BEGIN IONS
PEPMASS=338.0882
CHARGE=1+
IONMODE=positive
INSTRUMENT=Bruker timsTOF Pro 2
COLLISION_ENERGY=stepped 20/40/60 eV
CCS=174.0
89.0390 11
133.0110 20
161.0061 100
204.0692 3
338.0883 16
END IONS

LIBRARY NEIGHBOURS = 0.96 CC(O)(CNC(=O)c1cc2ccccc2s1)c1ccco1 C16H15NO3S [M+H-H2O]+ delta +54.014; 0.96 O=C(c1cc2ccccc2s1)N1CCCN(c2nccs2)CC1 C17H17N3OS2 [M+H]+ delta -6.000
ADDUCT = [M+H]+
NEUTRAL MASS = 337.0806
FORMULA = C16H19NO3S2
FRAGMENTS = 204.0692 C8H14NO3S+; 161.0061 C9H5OS+; 133.0110 C8H5S+
GROUPS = amide; sulfone; benzene ring; thiophene
SMILES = CS(=O)(=O)C1CCCN(C(=O)c2cc3ccccc3s2)CC1
